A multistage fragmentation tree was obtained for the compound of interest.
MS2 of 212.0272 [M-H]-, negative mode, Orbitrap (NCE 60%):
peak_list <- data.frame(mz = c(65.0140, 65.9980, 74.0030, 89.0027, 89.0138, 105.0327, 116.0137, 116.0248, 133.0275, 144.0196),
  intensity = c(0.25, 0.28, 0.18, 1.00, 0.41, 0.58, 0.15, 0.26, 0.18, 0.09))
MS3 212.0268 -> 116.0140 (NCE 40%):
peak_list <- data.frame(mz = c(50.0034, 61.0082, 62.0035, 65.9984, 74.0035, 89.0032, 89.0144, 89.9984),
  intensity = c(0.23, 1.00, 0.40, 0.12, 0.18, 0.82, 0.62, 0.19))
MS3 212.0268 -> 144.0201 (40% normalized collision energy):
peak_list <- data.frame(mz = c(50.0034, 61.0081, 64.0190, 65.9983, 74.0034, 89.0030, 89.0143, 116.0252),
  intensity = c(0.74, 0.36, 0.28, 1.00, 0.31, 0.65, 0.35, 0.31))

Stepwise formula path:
C8H4F2N3O2- -(CH2F2O)-> C7H2N3O-
{"formula": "C8H5F2N3O2", "name": "7-(difluoromethyl)pyrazolo[1,5-a]pyrimidine-6-carboxylic acid", "smiles": "O=C(O)c1cnc2ccnn2c1C(F)F"}
